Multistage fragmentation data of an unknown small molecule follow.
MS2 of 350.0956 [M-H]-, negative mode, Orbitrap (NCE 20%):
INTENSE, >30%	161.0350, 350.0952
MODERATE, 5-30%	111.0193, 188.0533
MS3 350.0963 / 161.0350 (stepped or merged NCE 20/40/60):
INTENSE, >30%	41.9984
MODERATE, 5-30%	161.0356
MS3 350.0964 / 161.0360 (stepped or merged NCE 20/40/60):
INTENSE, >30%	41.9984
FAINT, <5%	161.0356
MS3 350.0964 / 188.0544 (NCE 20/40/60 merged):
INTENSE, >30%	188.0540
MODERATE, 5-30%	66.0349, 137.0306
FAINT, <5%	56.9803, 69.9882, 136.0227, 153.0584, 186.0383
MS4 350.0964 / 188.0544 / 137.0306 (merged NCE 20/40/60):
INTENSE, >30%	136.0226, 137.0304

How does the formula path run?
C19H16N3O2S-, minus C11H11NS gives C8H5N2O2-
C19H16N3O2S-, minus C11H11NS gives C8H5N2O2-
C19H16N3O2S-, minus C8H6N2O2 gives C11H10NS-, minus C4H3 gives C7H7NS-
FORMULA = C19H17N3O2S
SMILES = NC(=O)c1cccc(NC(=O)c2c(-n3cccc3)sc3c2CCC3)c1
